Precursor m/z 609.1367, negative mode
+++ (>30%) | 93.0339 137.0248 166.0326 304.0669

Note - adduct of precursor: [2M-H]-
Anyone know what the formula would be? C15H15NO4S
Fragmentation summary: 166.0326 C8H8NOS-; 137.0248 C7H5O3-; 93.0339 C6H5O-
Groups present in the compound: carboxylic acid; amide; benzene ring; thiophene
Compound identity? 4-{2-[(5-methylthiophen-2-yl)formamido]ethoxy}benzoic acid
Q: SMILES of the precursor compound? Cc1ccc(C(=O)NCCOc2ccc(C(=O)O)cc2)s1
MS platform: Bruker timsTOF Pro 2
Collision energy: stepped 20/40/60 eV
CCS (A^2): 244.8
